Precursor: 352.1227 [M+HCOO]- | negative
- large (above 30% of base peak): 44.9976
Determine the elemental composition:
C16H21NO3S
Write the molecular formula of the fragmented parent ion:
C17H22NO5S-
Please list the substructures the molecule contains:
amide, alcohol, furan, thiophene
Structure, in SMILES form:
O=C(NCCC(CCO)c1cccs1)c1cc(C)oc1C
Which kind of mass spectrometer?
Orbitrap ID-X
Energy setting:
NCE 60
